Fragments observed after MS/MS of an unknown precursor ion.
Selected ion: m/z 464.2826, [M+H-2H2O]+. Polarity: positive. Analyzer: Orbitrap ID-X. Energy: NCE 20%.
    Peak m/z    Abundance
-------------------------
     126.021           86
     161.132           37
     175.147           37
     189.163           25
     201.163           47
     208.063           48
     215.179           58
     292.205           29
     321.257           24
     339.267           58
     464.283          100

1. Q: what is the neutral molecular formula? C26H45NO6S
2. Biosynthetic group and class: Terpenoids; Steroids
3. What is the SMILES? CC(CCC(=O)NCCS(=O)(=O)O)C1CCC2C3C(O)CC4CC(O)CCC4(C)C3CCC12C
4. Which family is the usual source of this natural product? Hominidae
